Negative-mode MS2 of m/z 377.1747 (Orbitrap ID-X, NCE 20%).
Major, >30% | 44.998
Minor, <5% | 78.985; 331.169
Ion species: [M+HCOO]-. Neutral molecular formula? C15H28N2O4S. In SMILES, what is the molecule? CS(=O)(=O)C1CCCN(C(=O)NCCC2CCOCC2)CC1.
